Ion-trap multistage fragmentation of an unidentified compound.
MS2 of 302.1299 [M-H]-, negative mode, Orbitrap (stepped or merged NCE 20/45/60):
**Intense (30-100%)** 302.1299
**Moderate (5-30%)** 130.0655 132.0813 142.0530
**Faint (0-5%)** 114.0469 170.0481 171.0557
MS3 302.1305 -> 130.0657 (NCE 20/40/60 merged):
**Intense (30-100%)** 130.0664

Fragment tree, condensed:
C19H16N3O- -(C10H8N2O)-> C9H8N-
{"formula": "C19H17N3O", "smiles": "CC1CN(C(=O)c2cn[nH]c2-c2ccccc2)c2ccccc21"}
